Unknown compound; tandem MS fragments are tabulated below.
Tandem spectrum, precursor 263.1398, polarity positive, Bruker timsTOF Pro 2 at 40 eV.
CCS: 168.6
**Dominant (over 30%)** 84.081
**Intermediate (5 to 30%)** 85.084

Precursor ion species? [M+H]+
Which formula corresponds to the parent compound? C14H18N2O3
What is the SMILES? COC(=O)c1ccc(NC(=O)CN2CCCC2)cc1
